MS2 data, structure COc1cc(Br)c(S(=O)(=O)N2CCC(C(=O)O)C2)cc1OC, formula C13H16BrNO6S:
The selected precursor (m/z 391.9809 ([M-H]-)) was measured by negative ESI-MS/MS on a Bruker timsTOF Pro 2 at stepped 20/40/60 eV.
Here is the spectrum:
78.919 = 43; 149.012 = 2; 196.979 = 4; 291.929 = 7; 293.943 = 7; 347.992 = 100; 391.981 = 70
